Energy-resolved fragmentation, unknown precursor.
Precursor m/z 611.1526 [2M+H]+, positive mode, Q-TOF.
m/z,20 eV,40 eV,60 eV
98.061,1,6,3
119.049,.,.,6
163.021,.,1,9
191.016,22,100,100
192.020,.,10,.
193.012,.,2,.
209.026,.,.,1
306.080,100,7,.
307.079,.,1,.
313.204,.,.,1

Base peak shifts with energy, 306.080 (C15H16NO4S+) first, then 191.016 (C10H7O2S+) at the top of the ramp.
Elemental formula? C15H15NO4S. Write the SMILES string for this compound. Cc1ccc(-c2ccc(C(=O)OCC3CCC(=O)N3)s2)o1.
